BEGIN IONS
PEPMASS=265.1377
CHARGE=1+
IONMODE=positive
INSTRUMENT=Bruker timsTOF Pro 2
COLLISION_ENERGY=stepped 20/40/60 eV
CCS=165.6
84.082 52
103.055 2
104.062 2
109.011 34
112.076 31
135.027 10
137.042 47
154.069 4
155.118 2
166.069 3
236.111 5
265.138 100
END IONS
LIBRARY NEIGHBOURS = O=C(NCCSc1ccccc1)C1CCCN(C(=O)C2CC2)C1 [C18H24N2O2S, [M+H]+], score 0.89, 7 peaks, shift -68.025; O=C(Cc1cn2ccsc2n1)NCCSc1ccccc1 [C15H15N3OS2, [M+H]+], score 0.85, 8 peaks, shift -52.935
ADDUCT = [M+H]+
FORMULA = C14H20N2OS
FRAGMENTS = 137.042 C8H9S+; 109.011 C6H5S+; 84.082 C5H10N+
DIAGNOSTIC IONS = 84.082 = tetrahydropyridinium (piperidine type)
GROUPS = amide; secondary amine; thioether; benzene ring; piperidine
SMILES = O=C(NCCSc1ccccc1)C1CCCNC1
